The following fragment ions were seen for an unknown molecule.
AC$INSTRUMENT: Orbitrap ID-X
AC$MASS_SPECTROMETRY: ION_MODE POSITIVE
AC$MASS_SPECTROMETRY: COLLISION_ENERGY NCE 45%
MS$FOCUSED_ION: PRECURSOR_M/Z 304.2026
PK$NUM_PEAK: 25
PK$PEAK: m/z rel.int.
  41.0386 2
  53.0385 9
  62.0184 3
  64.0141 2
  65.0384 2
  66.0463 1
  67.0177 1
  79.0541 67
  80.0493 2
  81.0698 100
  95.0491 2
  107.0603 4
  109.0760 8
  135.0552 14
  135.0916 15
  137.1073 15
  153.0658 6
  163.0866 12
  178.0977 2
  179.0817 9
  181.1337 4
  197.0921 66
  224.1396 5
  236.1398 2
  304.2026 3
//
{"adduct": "[M+H]+", "fragments": "135.0916 C8H11N2+; 81.0698 C6H9+; 79.0541 C6H7+", "formula": "C17H25N3O2", "groups": "amide, pyrazole", "smiles": "CCn1nc2c(c1C(=O)NCC=CC1CC1)CC(C)OC2C"}
